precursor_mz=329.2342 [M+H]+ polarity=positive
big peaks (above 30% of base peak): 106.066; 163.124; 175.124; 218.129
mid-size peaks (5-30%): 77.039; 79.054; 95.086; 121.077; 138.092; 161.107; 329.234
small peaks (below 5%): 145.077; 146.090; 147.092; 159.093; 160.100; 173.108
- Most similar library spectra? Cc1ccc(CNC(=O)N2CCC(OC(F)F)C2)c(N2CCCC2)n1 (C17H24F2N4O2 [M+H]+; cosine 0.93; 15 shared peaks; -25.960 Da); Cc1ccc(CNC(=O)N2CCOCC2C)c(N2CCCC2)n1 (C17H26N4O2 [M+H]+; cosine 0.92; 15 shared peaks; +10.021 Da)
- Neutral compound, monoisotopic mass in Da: 328.2263
- Give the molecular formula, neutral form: C19H28N4O
- What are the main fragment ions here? 218.129 C12H16N3O+; 175.124 C11H15N2+; 163.124 C10H15N2+
- Present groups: urea, pyridine, pyrrolidine
- Output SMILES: Cc1ccc(CNC(=O)N2CC3CCCC3C2)c(N2CCCC2)n1
- Putative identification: N-{[6-methyl-2-(pyrrolidin-1-yl)pyridin-3-yl]methyl}-octahydrocyclopenta[c]pyrrole-2-carboxamide
- Instrument: Bruker timsTOF Pro 2
- Which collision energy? stepped 20/40/60 eV
- Collision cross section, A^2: 186.2
